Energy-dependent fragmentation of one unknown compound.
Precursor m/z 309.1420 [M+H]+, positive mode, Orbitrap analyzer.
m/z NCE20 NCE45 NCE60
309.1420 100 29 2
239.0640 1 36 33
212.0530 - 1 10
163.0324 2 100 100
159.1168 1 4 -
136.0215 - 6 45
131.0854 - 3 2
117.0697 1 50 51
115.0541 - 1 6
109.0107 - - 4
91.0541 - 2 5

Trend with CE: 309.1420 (C19H21N2S+) dominant early, 163.0324 (C8H7N2S+) dominant late.
Annotated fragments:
239.0640 C14H11N2S+, 212.0530 C13H10NS+, 163.0324 C8H7N2S+, 136.0215 C7H6NS+, 117.0697 C9H9+
What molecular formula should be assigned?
C19H20N2S
Suggested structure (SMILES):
CC(C)C1CN2C(=NC1c1ccccc1)Sc1ccccc12
